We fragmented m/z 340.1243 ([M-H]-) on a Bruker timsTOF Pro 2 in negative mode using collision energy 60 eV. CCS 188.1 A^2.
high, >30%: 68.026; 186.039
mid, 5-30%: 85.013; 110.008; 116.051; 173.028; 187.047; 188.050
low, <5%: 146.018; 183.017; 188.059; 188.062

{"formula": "C17H19N5OS", "fragments": "187.047 C11H9NS-, 186.039 C11H8NS-, 183.017 C11H5NS-, 110.008 C5H4NS-, 68.026 C2H2N3-", "smiles": "Cc1sc(CCNC(=O)C(C)n2cncn2)nc1-c1ccccc1"}
